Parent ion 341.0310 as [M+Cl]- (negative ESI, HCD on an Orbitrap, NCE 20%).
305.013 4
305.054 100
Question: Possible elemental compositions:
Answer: C15H9F3N2O2 (0.0 ppm), C13H14N4OS2 (+2.3 ppm), C18H8F2N2O (+3.7 ppm); 39 CHNOPSFCl formulas within 5 ppm
Question: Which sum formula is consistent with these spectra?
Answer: C15H9F3N2O2
Question: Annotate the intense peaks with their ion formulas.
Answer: 305.054 C15H8F3N2O2-
Question: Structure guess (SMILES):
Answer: O=c1[nH]c2ccccc2c(=O)n1-c1cccc(C(F)(F)F)c1
